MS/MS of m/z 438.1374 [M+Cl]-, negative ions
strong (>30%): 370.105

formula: C19H25N5O3S
smiles: CC(C(=O)N1CCS(=O)(=O)C2(CCCCC2)C1)n1nnc(-c2ccccc2)n1
instrument: Orbitrap ID-X
collision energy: 15% (normalized)
